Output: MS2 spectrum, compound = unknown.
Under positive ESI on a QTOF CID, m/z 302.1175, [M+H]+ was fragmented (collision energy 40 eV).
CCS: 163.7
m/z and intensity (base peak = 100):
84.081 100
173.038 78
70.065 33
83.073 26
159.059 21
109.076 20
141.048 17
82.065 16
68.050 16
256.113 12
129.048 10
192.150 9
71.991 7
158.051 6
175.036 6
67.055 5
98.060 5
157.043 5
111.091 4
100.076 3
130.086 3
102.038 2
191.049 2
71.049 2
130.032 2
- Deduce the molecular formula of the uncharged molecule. C12H19N3O4S
- What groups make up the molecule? carboxylic acid, sulfonamide, pyrrolidine, imidazole
- Putative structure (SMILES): CC(C)c1nc(S(=O)(=O)N2C(C)CCC2C(=O)O)c[nH]1
